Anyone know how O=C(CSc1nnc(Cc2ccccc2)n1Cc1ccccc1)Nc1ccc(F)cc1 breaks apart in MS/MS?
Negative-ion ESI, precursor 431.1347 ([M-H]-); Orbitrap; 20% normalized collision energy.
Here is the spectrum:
163.021	4
182.007	28
190.043	8
267.104	58
279.083	7
280.090	42
320.085	100	C18H14N3OS-
357.151	3
431.134	15	C24H20FN4OS-
